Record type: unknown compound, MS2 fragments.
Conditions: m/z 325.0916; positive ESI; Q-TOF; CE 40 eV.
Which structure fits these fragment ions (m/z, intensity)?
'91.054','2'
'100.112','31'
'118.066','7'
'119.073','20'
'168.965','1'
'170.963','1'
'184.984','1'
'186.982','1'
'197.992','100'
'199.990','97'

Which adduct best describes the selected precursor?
[M+H]+
Q: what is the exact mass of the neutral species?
324.0837
Which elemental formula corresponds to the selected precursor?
C15H22BrN2O+
MS2 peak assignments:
197.992 C8H9BrN+; 119.073 C8H9N+; 118.066 C8H8N+; 100.112 C6H14N+
Annotate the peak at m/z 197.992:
C8H9BrN+
Which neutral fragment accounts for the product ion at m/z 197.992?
C7H13NO
Top-ranked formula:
C15H21BrN2O
Double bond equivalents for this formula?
6
Which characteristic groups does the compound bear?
amide, aniline nitrogen, benzene ring, aryl bromide
Candidate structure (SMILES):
C1CCCCCN1C(=O)CNc1ccc(Br)c(C)c1
